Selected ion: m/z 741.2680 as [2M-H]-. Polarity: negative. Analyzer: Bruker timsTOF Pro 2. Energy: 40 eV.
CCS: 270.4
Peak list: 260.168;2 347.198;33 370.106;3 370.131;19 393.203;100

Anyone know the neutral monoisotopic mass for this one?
371.1382
Identify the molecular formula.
C21H17N5O2
Annotated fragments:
370.131 C21H16N5O2-
